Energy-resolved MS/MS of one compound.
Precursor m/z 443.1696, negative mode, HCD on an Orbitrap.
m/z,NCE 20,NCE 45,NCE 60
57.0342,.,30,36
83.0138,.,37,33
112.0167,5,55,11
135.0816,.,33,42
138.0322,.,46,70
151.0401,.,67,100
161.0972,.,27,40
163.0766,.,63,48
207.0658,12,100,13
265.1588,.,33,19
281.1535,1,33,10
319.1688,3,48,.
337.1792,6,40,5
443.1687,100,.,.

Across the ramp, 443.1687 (C24H27O8-) is the base peak at the low end and 151.0401 (C8H7O3-) at the high end.
So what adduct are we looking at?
[M-H]-
What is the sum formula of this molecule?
C24H28O8
Write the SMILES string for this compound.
CC1OC2OC(=O)C3(C)CC4=C(CO)C5=C(CC(=O)C4(C)C(C1=O)C23)C(C)(C)OC(=O)C5
What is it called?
Purpurogenolide E
